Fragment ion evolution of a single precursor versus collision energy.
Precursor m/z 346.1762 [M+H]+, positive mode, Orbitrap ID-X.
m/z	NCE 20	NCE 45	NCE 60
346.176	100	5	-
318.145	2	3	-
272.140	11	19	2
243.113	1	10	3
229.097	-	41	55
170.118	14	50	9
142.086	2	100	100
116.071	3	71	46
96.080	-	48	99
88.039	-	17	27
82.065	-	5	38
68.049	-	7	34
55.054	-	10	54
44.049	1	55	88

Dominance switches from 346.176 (C18H24N3O4+) to 142.086 (C7H12NO2+) across the collision energy range.
1. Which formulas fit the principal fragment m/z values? 272.140 C15H18N3O2+, 229.097 C13H13N2O2+, 170.118 C9H16NO2+, 142.086 C7H12NO2+, 116.071 C5H10NO2+, 96.080 C6H10N+, 88.039 C3H6NO2+, 82.065 C5H8N+
2. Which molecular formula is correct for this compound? C18H23N3O4
3. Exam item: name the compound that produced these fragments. ethyl 2-(4-(2,4-dioxo-3-phenylimidazolidin-1-yl)piperidin-1-yl)acetate
4. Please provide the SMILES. CCOC(=O)CN1CCC(N2CC(=O)N(c3ccccc3)C2=O)CC1
